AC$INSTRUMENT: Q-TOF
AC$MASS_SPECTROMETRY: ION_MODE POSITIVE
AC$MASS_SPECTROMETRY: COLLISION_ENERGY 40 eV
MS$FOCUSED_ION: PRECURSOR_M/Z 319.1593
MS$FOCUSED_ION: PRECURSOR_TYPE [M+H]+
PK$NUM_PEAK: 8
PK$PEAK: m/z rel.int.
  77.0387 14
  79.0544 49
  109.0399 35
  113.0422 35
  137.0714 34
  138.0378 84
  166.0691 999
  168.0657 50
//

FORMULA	C16H22N4OS
GROUPS	amide; pyrazole; thiazole
NAME	1-ethyl-3-methyl-N-[1-(4,5,6,7-tetrahydro-1,3-benzothiazol-2-yl)ethyl]-1H-pyrazole-5-carboxamide
SMILES	CCn1nc(C)cc1C(=O)NC(C)c1nc2c(s1)CCCC2
